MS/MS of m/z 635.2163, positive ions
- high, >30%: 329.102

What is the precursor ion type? [2M+Na]+. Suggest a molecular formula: C14H15FN4O3. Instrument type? Bruker timsTOF Pro 2. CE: stepped 20/40/60 eV. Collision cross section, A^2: 234.7.
